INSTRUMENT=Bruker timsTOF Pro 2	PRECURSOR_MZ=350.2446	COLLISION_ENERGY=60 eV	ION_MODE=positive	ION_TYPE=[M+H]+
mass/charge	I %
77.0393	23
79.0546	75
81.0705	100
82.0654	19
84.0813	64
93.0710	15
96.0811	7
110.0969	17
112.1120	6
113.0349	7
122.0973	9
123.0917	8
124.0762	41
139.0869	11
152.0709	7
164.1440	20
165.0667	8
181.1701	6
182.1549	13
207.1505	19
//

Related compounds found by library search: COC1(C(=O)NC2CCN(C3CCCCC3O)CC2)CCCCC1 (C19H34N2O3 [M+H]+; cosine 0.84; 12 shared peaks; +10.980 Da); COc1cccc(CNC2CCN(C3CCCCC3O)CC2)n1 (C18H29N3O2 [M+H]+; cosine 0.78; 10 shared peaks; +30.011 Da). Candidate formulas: C16H32FN3O4 (-1.0 ppm), C19H31N3O3 (+2.2 ppm), C17H33F2N3S (+2.9 ppm), C14H32ClN7O (+4.7 ppm), C14H29F2N7O (-8.1 ppm); 17 CHNOPSFCl formulas within 10 ppm. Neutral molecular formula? C19H31N3O3. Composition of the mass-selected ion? C19H32N3O3+. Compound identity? 3-(butan-2-yl)-N-[1-(2-hydroxycyclohexyl)piperidin-4-yl]-1,2-oxazole-5-carboxamide. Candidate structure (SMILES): c1(C(=O)NC2CCN(C3CCCCC3O)CC2)cc(C(C)CC)no1.
